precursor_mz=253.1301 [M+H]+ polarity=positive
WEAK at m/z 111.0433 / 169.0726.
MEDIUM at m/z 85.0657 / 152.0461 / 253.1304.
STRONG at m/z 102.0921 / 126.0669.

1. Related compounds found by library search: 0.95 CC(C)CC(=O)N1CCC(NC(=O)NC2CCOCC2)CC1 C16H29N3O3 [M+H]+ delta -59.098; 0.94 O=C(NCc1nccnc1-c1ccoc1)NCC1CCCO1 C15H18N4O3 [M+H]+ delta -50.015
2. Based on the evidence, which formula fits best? C11H16N4O3
3. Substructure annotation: methoxy, urea, pyrimidine
4. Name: 1-(5-methoxypyrimidin-4-yl)-3-[(oxolan-2-yl)methyl]urea
5. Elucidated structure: COc1cncnc1NC(=O)NCC1CCCO1
6. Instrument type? Bruker timsTOF Pro 2
7. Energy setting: 20 eV
8. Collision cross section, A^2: 153.1
